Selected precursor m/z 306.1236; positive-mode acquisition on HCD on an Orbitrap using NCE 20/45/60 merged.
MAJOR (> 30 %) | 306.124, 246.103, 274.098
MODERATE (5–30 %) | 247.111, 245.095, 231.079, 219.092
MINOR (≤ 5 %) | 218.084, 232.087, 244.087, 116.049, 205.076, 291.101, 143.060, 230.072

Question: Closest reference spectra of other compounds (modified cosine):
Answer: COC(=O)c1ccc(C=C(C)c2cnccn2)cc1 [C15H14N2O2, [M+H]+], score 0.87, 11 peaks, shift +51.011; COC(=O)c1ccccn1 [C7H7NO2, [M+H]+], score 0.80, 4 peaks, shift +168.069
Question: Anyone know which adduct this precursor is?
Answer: [M+H]+
Question: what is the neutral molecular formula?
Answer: C18H15N3O2
Question: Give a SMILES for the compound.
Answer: COC(=O)c1c(-c2ccccc2)nc2n(C)c3ccccc3n12
Question: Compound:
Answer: methyl 9-methyl-2-phenyl-9H-imidazo[1,2-a]benzimidazole-3-carboxylate
